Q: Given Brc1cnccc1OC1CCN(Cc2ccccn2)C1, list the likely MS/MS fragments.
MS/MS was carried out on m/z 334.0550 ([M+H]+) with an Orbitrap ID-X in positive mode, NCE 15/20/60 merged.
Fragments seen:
68.0492 6 C4H6N+
69.0570 5 C4H7N+
80.0491 3 C5H6N+
82.0648 8 C5H8N+
92.0492 5 C6H6N+
93.0570 11 C6H7N+
94.0648 4 C6H8N+
110.0597 20
144.0805 5 C10H10N+
161.1072 100 C10H13N2+
255.0130 4 C10H12BrN2O+
334.0552 6 C15H17BrN3O+
